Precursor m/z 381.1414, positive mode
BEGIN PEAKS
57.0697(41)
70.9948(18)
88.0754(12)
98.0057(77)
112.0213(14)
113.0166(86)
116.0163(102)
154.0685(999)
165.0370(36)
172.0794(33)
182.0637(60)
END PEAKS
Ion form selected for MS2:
[M+H]+
Which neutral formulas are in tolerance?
C17H24N4O2S2 (+0.1 ppm), C13H27ClF2N2O4S (-1.8 ppm), C11H21ClF4N6O2 (-2.5 ppm); 68 CHNOPSFCl formulas within 5 ppm
Formula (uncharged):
C17H24N4O2S2
Annotated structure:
CC(C)(C)c1nc(CC(=O)Nc2nc(CN3CCOCC3)cs2)cs1
Instrument:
Orbitrap ID-X
Which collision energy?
NCE 60%
